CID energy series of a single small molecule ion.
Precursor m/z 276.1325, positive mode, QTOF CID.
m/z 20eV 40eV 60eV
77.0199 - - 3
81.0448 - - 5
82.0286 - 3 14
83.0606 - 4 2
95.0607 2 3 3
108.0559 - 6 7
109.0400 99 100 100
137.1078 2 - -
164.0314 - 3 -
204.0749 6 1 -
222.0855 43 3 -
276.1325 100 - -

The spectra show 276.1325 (C12H17F3N3O+) as the strongest signal at low energy, with 109.0400 (C5H5N2O+) taking its place at high energy.
1. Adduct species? [M+H]+
2. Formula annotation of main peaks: 222.0855 C8H11F3N3O+; 109.0400 C5H5N2O+
3. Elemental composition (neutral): C12H16F3N3O
4. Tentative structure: C1CC(N(CCC(F)(F)F)C(=O)c2cnn(C)c2)C1
